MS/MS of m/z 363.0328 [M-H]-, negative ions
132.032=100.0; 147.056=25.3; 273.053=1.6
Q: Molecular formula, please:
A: C15H13ClN4O3S
Q: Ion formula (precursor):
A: C15H12ClN4O3S-
Q: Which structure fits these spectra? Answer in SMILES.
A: S(=O)(=O)(Cc1cccc(Cl)c1)c1nnnn1-c1ccc(OC)cc1
Q: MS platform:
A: Bruker timsTOF Pro 2
Q: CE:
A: 20/40/60 eV combined
Q: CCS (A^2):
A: 185.7
